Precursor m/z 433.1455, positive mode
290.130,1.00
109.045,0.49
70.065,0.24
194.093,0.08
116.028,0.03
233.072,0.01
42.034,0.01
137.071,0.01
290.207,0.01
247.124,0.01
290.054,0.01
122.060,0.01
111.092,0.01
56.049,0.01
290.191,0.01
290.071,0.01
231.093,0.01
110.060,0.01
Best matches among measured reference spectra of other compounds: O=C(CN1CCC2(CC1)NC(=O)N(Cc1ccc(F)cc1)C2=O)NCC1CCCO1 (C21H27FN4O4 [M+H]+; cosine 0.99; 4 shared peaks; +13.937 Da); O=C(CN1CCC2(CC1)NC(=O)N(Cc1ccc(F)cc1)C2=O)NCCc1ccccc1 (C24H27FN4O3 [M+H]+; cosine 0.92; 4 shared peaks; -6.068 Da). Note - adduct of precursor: [M+H]+. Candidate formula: C19H21FN6O3S. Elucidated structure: Cc1nnc(NC(=O)CN2CCC3(CC2)NC(=O)N(Cc2ccc(F)cc2)C3=O)s1. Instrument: Orbitrap ID-X. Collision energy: NCE 60%.
